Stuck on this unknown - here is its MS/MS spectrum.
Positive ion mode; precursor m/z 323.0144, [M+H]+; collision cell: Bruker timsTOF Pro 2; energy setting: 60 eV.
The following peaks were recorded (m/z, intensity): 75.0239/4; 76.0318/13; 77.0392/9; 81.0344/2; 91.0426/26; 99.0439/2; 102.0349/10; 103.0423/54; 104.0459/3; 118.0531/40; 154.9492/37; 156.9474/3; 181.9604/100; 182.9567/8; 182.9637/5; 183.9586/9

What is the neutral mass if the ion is [M+H]+? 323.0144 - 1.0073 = 322.0071 Da.
The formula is C12H11BrN4O2 (+1.8 ppm, RDBE 9).
Main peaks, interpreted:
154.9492 C6H4Br+, loss of C6H8N4O2
77.0392 C6H5+, loss of C6H7BrN4O2; phenyl
76.0318 C6H4+, loss of C6H8BrN4O2
75.0239 C6H3+, loss of C6H9BrN4O2
Rough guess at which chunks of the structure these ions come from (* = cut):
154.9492 *c1ccc(Br)cc1
77.0392 *c1ccc(*)cc1
76.0318 *c1ccc(*)cc1
75.0239 *c1ccc(*)cc1
Hence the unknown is O=C(O)C(C1CC1)n1nnc(-c2ccc(Br)cc2)n1, corresponding to C12H11BrN4O2.
